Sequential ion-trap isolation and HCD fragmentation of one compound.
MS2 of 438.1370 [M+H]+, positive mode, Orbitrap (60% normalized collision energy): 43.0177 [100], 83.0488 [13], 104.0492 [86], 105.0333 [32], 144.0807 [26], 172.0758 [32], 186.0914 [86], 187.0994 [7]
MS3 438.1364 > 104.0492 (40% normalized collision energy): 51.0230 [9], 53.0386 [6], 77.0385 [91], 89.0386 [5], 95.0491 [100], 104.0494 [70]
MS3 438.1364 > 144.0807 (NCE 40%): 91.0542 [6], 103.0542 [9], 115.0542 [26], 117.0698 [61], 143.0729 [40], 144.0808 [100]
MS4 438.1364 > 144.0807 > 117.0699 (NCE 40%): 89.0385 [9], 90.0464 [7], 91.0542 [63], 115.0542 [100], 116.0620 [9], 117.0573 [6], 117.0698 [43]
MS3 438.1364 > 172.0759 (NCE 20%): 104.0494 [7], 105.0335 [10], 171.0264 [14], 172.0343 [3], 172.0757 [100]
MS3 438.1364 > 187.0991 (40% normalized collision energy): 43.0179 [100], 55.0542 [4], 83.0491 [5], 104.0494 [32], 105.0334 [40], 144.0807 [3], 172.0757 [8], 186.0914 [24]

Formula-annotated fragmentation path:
C24H24NO5S+ -(C14H14O5S)-> C10H10N+ -(CHN)-> C9H9+
C24H24NO5S+ -(C13H14O4S)-> C11H10NO+
C24H24NO5S+ -(C12H11O4S)-> C12H13NO+
Determine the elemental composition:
C24H23NO5S
Chemotaxonomic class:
Oxazoles
Can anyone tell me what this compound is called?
Aleglitazar
What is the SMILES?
COC(Cc1ccc(OCCc2nc(-c3ccccc3)oc2C)c2ccsc12)C(=O)O
